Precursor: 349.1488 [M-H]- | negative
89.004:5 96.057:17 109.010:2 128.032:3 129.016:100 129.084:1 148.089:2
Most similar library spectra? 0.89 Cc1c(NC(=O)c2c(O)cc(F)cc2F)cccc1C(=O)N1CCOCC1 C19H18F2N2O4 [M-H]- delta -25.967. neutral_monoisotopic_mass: 350.1554. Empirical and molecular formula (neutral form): C17H20F2N4O2. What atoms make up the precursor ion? C17H19F2N4O2-. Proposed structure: CCc1nc2n(n1)CCCC2NC(=O)C(C)Oc1ccc(F)c(F)c1. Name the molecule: 2-(3,4-difluorophenoxy)-N-{2-ethyl-5H,6H,7H,8H-[1,2,4]triazolo[1,5-a]pyridin-8-yl}propanamide. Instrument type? Bruker timsTOF Pro 2. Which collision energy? 40 eV. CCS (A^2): 183.4.
